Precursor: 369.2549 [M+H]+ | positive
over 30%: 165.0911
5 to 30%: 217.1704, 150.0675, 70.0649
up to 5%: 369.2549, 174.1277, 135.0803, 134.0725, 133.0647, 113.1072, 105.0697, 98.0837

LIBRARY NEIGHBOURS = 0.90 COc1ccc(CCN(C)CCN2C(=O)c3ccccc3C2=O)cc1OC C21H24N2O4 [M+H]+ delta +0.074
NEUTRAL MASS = 368.2464
FORMULA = C23H32N2O2
PRECURSOR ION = C23H33N2O2+
FRAGMENTS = 217.1704 C14H21N2+; 165.0911 C10H13O2+; 150.0675 C9H10O2+; 105.0697 C8H9+; 70.0649 C4H8N+
RDBE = 9
GROUPS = methoxy; tertiary amine; benzene ring; piperazine
NAME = Cutamesine
SMILES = COc1cc(CCN2CCN(CCCc3ccccc3)CC2)ccc1OC
INSTRUMENT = Orbitrap ID-X
COLLISION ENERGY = NCE 45%
